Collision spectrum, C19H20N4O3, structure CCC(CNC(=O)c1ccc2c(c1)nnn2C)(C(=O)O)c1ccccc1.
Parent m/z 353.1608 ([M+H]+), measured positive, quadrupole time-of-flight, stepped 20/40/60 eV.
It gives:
strong (>30%): 104.050 132.045 133.064 160.051 307.156
medium (5-30%): 77.039 117.021 177.077 178.062 189.077 335.150 353.161
CCS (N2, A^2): 183.7
